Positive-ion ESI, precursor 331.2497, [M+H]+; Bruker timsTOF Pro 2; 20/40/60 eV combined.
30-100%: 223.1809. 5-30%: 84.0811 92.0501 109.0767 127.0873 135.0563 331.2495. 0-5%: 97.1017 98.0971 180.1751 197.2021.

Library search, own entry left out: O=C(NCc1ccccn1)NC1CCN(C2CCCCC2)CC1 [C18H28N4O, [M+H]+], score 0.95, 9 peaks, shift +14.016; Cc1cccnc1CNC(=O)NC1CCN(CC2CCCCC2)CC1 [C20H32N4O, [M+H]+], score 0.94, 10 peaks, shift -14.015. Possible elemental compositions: C19H30N4O (+1.4 ppm), C16H31FN4O2 (-2.1 ppm), C17H35N2O2P (-3.6 ppm); 11 CHNOPSFCl formulas within 10 ppm. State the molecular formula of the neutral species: C19H30N4O. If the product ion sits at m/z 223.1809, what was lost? C6H8N2. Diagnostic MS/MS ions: 84.0811 = tetrahydropyridinium (piperidine type). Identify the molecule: 1-[1-(cyclohexylmethyl)piperidin-4-yl]-3-[(pyridin-2-yl)methyl]urea. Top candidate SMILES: O=C(NCc1ccccn1)NC1CCN(CC2CCCCC2)CC1.
